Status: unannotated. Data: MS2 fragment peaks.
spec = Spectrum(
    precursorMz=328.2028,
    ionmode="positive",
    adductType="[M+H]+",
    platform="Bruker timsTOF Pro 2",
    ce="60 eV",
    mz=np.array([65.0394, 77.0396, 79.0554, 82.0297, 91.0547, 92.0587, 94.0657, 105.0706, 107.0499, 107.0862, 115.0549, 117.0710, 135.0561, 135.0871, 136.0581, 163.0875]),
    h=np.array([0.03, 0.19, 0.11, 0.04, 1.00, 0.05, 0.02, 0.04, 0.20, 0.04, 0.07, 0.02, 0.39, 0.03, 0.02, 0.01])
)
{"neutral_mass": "327.1947", "precursor_ion": "C19H26N3O2+", "fragments": "135.0561 C7H7N2O+, 107.0499 C7H7O+, 91.0547 C7H7+, 79.0554 C6H7+, 77.0396 C6H5+", "diagnostic_ions": "91.0547 = benzyl/tropylium; 77.0396 = phenyl", "formula": "C19H25N3O2", "rdbe": "9", "groups": "amide, benzene ring, pyrazole", "smiles": "CCOc1ccccc1CN(C)C(=O)c1cn(C)nc1C1CCC1", "name": "3-cyclobutyl-N-[(2-ethoxyphenyl)methyl]-N,1-dimethyl-1H-pyrazole-4-carboxamide"}
